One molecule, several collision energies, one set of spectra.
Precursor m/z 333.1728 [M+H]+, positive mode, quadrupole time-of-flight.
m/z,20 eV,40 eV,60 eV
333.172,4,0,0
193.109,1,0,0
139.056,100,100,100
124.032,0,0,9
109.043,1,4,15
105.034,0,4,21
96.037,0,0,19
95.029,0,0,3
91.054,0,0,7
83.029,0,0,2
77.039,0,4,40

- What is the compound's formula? C17H21FN4O2
- What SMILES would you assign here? COc1ccc(CN2CCN(C(=O)c3cnn(C)c3)CC2)cc1F
